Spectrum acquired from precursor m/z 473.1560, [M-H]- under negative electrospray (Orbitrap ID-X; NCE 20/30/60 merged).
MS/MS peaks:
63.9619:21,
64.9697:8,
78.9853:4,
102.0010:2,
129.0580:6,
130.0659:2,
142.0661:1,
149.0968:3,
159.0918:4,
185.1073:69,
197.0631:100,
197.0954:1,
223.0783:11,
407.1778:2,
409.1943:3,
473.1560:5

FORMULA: C24H30N2O4S2
SMILES: CC(C)(C)c1ccc(S(=O)(=O)C2CS(=O)(=O)CC2NCCc2c[nH]c3ccccc23)cc1
